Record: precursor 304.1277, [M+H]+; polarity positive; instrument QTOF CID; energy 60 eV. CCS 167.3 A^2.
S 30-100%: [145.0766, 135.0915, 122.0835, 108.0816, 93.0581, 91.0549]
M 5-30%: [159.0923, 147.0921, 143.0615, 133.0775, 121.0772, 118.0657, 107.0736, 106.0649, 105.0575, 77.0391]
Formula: C13H16F3N3O2
Groups: amide; aniline nitrogen; benzene ring; trifluoromethyl
Smiles: CC(=O)Nc1ccc(C)cc1NCC(=O)NCC(F)(F)F
